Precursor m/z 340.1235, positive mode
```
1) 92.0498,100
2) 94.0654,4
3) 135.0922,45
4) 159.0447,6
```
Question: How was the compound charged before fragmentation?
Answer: [M+H]+
Question: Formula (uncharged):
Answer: C17H17N5OS
Question: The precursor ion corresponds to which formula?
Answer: C17H18N5OS+
Question: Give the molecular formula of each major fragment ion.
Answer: 135.0922 C8H11N2+, 94.0654 C6H8N+, 92.0498 C6H6N+
Question: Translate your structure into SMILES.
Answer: CN(Cc1cccnc1)Cc1nnc(C(=O)Nc2ccccc2)s1
Question: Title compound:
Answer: 5-({methyl[(pyridin-3-yl)methyl]amino}methyl)-N-phenyl-1,3,4-thiadiazole-2-carboxamide
Question: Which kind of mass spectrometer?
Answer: Bruker timsTOF Pro 2
Question: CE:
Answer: 40 eV
Question: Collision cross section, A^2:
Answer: 179.3
